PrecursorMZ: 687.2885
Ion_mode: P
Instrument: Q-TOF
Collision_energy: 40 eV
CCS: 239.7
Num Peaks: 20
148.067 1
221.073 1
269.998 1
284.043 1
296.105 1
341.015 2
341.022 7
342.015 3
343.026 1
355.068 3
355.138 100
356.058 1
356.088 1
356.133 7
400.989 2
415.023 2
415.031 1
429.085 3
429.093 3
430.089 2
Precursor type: [2M+Na]+
Neutral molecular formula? C16H20N4O4
Which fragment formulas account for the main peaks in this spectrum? 355.138 C16H20N4NaO4+
What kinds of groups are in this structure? amide, pyridine, morpholine
Write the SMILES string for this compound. CC(C)c1nnc(C2CN(C(=O)COc3cccnc3)CCO2)o1
